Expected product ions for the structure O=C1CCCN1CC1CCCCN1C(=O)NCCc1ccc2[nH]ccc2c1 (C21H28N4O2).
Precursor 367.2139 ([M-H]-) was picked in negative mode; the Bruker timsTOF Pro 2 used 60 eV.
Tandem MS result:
m/z: 84.046, y: 5; m/z: 129.059, y: 100; m/z: 130.067, y: 54; m/z: 142.067, y: 33; m/z: 157.074, y: 2; m/z: 157.078, y: 2; m/z: 185.070, y: 4
